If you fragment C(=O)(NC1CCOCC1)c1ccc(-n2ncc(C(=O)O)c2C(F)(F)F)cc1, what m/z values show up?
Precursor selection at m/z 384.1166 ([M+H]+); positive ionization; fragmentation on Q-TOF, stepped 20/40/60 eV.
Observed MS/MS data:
{152.0311 : 0.02; 159.0360 : 0.03; 191.0423 : 0.03; 235.0316 : 0.02 "C11H5F2N2O2+"; 237.0269 : 0.02 "C11H4F3N2O+"; 255.0380 : 0.09 "C11H6F3N2O2+"; 283.0330 : 1.00 "C12H6F3N2O3+"; 300.0596 : 0.09 "C12H9F3N3O3+"; 384.1173 : 0.16 "C17H17F3N3O4+"}
